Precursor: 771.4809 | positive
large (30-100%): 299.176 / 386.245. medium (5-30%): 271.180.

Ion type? [2M+H]+
Elemental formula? C22H31N3O3
Which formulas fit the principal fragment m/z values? 386.245 C22H32N3O3+; 299.176 C18H23N2O2+; 271.180 C17H23N2O+
Structural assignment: O=C(C1CCCCN1C(=O)c1cccc(CN2CCCC2)c1)N1CCOCC1
Which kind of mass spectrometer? Bruker timsTOF Pro 2
Which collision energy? 40 eV
Collision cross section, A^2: 273.0
